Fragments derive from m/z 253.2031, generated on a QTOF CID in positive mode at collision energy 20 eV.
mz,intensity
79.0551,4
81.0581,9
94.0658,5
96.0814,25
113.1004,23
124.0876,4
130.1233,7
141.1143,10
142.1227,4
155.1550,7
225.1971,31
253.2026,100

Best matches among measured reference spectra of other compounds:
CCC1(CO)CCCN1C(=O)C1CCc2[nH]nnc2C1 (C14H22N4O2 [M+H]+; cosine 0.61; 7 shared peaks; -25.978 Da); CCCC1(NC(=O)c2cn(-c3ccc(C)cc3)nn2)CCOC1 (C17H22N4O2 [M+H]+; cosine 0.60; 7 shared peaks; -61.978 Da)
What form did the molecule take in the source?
[M+H]+
Determine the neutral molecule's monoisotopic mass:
252.1950
Which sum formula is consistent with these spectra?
C13H24N4O
For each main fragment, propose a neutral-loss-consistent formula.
141.1143 C6H13N4+, 130.1233 C7H16NO+, 96.0814 C6H10N+, 94.0658 C6H8N+, 81.0581 C5H7N+
Write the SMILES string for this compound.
CCC(NCc1cn(C(C)C)nn1)C1CCCO1
